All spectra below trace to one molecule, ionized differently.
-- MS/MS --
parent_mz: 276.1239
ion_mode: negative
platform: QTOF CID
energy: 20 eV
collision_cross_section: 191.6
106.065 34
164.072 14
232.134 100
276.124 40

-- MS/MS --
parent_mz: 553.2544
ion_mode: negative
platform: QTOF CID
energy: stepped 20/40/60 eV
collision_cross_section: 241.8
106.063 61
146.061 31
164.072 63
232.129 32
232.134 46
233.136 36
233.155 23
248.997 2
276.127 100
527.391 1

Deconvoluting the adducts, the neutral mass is 277.1312 from 276.1239 as [M-H]-; 277.1308 from 553.2544 as [2M-H]-.
formula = C15H19NO4
fragments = from the [M-H]- precursor, 232.134 C14H18NO2-; 164.072 C9H10NO2-; 106.065 C7H8N-
name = 5-[2-(cyclopentyloxy)acetamido]-2-methylbenzoic acid
smiles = Cc1ccc(NC(=O)COC2CCCC2)cc1C(=O)O
